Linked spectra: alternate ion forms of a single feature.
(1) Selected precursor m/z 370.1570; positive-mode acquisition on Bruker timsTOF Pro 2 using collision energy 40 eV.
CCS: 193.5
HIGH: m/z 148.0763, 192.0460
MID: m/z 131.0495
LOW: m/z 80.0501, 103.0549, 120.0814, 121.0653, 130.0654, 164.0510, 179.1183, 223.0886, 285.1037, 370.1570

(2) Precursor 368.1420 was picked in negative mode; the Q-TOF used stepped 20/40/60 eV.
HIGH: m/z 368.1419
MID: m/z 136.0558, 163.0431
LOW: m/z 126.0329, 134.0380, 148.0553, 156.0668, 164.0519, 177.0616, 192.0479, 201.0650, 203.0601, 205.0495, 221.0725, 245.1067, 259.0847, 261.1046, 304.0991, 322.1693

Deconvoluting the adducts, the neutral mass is 369.1497 from 370.1570 as [M+H]+, 369.1493 from 368.1420 as [M-H]-.
1. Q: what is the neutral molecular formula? C20H20FN3O3
2. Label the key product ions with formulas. from the [M+H]+ precursor, 192.0460 C10H7FNO2+, 131.0495 C9H7O+, 130.0654 C9H8N+
3. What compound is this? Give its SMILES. CN(C(=O)c1cc2c(cc1F)NC(=O)CC2)C1CCOC1c1cccnc1
